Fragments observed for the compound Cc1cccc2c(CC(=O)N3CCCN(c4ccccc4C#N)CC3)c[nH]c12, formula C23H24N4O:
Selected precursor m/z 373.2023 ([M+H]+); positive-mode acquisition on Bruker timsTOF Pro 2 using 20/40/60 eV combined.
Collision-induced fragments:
144.081,100  202.134,51  373.203,37  143.073,5  159.092,4  174.103,3  131.061,3  142.066,3  172.077,3
CCS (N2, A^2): 191.3
